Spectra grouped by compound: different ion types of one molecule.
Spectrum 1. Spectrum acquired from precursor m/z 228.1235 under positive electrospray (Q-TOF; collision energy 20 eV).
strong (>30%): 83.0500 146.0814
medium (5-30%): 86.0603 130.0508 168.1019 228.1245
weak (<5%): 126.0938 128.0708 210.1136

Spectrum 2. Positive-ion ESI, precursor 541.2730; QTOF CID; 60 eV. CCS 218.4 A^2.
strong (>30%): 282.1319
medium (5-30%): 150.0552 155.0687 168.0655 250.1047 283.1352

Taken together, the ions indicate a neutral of 259.1424 from 228.1235 as [M+H-CH3OH]+, 259.1419 from 541.2730 as [2M+Na]+.
1. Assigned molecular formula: C12H21NO5
2. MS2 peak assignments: from the [2M+Na]+ precursor, 282.1319 C12H21NNaO5+; 250.1047 C11H17NNaO4+; 168.0655 C8H10NO3+; 155.0687 C6H12NaO3+; 150.0552 C8H8NO2+
3. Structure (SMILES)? COC(C)(C)CC(=O)N1CCOCC1CC(=O)O
